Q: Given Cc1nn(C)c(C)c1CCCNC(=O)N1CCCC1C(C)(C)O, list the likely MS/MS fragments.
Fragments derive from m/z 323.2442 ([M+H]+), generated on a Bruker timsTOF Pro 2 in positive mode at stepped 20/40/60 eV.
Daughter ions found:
84.0821 ... 7%
95.0866 ... 7%
96.0824 ... 8%
97.0893 ... 8%
110.0975 ... 5%
112.1131 ... 78%
123.0927 ... 10%
130.1234 ... 5%
138.0925 ... 17%
194.1296 ... 21%
305.2351 ... 100%
323.2446 ... 24%
